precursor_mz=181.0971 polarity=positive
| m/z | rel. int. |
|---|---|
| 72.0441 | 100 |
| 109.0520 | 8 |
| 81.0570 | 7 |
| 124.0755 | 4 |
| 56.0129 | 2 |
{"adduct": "[M]+", "formula": "C9H13N2O2+", "fragments": "109.0520 C6H7NO+; 81.0570 C5H7N+; 72.0441 C3H6NO+", "class": "Pyridines and derivatives / Methylpyridines", "smiles": "CN(C)C(=O)Oc1ccc[n+](C)c1", "name": "pyridostigmine", "instrument": "Orbitrap ID-X", "collision_energy": "NCE 60"}
